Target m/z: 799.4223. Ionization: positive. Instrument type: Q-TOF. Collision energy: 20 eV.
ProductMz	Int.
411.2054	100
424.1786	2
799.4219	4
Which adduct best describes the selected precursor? [2M+Na]+. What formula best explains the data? C22H29FN2O3.
